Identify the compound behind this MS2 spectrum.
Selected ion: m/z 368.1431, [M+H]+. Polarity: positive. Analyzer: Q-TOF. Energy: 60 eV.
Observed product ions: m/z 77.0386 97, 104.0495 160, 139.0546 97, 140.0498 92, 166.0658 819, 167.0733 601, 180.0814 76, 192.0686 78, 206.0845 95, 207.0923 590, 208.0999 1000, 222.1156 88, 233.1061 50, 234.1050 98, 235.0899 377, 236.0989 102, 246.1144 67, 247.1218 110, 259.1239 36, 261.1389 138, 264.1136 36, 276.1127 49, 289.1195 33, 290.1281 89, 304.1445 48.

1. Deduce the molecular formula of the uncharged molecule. C20H21N3O2S
2. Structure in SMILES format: Cc1nc2cc(C(=O)NCC3(S(C)=O)CC3)ccc2n1-c1ccccc1
